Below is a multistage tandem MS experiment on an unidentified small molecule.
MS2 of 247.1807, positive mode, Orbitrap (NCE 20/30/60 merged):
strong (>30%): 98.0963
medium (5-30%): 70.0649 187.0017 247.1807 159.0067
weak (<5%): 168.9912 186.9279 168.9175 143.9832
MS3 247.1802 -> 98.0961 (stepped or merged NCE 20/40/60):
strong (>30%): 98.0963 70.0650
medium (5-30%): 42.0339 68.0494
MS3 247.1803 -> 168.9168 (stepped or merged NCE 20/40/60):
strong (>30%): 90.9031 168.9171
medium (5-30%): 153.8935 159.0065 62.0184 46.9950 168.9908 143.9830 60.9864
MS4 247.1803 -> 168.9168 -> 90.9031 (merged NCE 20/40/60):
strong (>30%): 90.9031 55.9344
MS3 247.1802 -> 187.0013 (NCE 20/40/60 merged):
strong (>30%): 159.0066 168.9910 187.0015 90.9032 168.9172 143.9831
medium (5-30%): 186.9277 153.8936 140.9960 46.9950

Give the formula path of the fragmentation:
C15H23N2O+ -(C9H11NO)-> C6H12N+
ADDUCT: [M+H]+
FORMULA: C15H22N2O
SMILES: Cc1cccc(C)c1NC(=O)C1CCCCN1C
NAME: mepivacaine
